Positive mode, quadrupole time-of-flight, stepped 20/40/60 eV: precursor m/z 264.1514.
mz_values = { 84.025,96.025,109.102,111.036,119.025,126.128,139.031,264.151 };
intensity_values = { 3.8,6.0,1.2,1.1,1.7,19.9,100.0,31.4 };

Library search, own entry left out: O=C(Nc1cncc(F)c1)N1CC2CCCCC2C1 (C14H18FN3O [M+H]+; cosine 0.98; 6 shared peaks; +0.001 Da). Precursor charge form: [M+H]+. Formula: C14H18FN3O. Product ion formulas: 139.031 C6H4FN2O+; 126.128 C8H16N+; 96.025 C5H3FN+. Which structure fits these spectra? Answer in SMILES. N1(C(=O)Nc2cncc(F)c2)CCC2(CCCC2)C1.
